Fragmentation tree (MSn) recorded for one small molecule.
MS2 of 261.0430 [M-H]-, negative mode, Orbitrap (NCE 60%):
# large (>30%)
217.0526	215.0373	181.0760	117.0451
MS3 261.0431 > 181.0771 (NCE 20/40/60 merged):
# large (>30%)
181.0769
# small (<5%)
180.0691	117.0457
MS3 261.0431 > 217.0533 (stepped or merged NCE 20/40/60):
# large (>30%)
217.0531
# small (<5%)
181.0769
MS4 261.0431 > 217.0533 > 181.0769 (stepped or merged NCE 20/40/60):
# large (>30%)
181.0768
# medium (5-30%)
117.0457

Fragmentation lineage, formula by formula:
C13H10ClN2O2- -(CHClO2)-> C12H9N2-
C13H10ClN2O2- -(CO2)-> C12H10ClN2- -(ClH)-> C12H9N2-
Molecular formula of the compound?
C13H11ClN2O2
State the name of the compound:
Clonixin
Give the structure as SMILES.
Cc1c(Cl)cccc1Nc1ncccc1C(=O)O
